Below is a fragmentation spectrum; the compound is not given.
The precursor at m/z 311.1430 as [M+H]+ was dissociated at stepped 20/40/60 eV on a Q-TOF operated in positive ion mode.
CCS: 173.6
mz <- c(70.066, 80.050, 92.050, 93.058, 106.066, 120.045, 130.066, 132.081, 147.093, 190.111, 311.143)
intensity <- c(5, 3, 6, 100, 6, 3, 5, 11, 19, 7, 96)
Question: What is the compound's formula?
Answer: C15H22N2O3S
Question: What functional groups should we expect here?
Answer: amide; pyridine; pyrrolidine
Question: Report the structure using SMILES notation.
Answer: CC(C)CS(=O)(=O)CC(=O)N1CCCC1c1ccncc1
Question: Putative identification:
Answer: 2-(2-methylpropanesulfonyl)-1-[2-(pyridin-4-yl)pyrrolidin-1-yl]ethan-1-one
